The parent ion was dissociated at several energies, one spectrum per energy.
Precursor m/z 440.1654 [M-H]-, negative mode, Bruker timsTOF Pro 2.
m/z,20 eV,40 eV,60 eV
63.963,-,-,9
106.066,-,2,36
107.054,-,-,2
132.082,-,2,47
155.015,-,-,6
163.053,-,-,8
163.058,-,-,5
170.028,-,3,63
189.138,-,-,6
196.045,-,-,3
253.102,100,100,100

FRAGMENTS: 170.028 C7H8NO2S-; 132.082 C9H10N-; 106.066 C7H8N-
FORMULA: C23H27N3O4S
SMILES: Cc1cccc(S(=O)(=O)NC2CCN(C3CC(=O)N(Cc4ccccc4)C3=O)CC2)c1
